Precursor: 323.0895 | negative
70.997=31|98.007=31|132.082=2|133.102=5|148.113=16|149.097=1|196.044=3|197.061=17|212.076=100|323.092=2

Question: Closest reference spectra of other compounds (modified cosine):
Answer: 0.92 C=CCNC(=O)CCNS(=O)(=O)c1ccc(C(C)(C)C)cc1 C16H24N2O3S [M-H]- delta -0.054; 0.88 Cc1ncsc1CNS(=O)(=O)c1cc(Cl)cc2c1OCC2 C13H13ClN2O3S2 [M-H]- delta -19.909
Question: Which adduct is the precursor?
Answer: [M-H]-
Question: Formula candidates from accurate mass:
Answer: C15H20N2O2S2 (+0.5 ppm), C17H21ClO2S (+5.2 ppm), C9H17ClN6O5 (+5.8 ppm), C15H12F4N4 (-9.4 ppm); 75 CHNOPSFCl formulas within 10 ppm
Question: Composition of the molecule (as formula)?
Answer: C15H20N2O2S2
Question: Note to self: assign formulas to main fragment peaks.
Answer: 212.076 C10H14NO2S-; 133.102 C10H13-; 98.007 C4H4NS-
Question: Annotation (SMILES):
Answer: Cc1ncsc1CNS(=O)(=O)c1ccc(C(C)(C)C)cc1
Question: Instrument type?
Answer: Bruker timsTOF Pro 2
Question: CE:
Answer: 40 eV
Question: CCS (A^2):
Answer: 180.8
